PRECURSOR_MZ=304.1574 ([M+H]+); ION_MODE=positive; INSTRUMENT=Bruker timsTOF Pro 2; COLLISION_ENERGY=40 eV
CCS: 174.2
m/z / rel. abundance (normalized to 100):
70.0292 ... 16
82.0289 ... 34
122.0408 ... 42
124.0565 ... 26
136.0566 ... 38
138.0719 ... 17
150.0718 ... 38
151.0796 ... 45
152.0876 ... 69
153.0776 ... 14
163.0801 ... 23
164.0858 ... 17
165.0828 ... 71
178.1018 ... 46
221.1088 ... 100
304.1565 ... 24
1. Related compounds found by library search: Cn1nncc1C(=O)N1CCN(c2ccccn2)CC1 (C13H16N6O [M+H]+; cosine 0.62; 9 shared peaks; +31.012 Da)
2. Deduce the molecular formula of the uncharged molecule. C15H18FN5O
3. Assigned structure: CC1CN(c2cccc(F)c2)CCN1C(=O)c1cnnn1C
